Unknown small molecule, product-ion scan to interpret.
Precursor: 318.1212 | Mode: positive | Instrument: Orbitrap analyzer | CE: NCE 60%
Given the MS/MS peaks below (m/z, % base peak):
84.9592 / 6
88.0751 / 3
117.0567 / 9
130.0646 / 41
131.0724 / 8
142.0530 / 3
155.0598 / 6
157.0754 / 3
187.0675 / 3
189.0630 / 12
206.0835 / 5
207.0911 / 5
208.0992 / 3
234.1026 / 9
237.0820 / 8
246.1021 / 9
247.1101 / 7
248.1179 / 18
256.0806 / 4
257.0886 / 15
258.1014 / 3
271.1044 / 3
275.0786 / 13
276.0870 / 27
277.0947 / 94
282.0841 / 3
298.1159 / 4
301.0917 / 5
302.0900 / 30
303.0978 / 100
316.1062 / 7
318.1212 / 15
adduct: [M+H]+
neutral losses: CH3 (a methyl radical) to 303.0978
formula: C17H14F3N3
rdbe: 11
groups: benzene ring, pyrazole, pyrimidine, trifluoromethyl
smiles: Cc1nn2c(C(F)(F)F)c3c(nc2c1-c1ccccc1)CCC3
